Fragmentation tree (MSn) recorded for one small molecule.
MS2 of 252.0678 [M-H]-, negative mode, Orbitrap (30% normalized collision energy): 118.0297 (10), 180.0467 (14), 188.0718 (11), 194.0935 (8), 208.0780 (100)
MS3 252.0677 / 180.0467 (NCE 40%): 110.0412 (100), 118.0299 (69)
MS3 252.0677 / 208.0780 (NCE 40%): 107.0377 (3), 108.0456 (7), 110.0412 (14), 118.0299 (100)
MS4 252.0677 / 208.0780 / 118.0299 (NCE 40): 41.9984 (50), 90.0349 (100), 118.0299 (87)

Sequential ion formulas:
C12H11FNO4-, minus C3H4O2 gives C9H7FNO2-
C12H11FNO4-, minus CO2 gives C11H11FNO2-, minus C4H7FO gives C7H4NO-
Based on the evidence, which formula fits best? C12H12FNO4
Identity: 4-fluoro-3-[(2S)-oxolane-2-amido]benzoic acid
Structure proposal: O=C(O)c1ccc(F)c(NC(=O)C2CCCO2)c1
